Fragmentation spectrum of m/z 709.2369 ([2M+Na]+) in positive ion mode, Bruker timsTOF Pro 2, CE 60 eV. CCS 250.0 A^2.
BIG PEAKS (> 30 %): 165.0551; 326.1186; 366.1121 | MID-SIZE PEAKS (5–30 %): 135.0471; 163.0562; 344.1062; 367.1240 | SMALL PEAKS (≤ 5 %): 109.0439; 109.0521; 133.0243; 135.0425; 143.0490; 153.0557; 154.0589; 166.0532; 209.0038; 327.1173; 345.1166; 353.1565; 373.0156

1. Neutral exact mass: 343.1220
2. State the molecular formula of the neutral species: C19H18FNO4
3. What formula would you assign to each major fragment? 326.1186 C19H17FNO3+; 165.0551 C9H9O3+
4. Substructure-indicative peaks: 109.0439 = fluorobenzyl
5. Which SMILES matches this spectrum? COc1ccc(CNC(=O)C2CC2c2cccc(F)c2)cc1C(=O)O
